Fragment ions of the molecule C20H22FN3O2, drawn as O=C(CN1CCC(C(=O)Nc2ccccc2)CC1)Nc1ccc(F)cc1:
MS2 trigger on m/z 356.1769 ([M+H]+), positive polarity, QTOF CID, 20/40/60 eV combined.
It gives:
356.177 100
263.118 6
217.134 83
174.092 26
152.071 35
124.077 93
120.045 5
112.076 10
106.066 30
96.081 20
94.066 6
84.081 9
